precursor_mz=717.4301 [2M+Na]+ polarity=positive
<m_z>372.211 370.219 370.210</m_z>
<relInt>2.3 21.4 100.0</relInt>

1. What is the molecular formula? C19H29N3O3
2. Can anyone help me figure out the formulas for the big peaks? 370.210 C19H29N3NaO3+
3. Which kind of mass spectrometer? Bruker timsTOF Pro 2
4. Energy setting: 40 eV
5. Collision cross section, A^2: 275.0
